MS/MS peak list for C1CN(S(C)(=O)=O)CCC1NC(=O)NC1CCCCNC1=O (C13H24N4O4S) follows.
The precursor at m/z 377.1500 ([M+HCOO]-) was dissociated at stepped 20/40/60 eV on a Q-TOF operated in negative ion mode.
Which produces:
strong (>30%): 127.088 331.145 377.149
medium (5-30%): 177.070 203.050
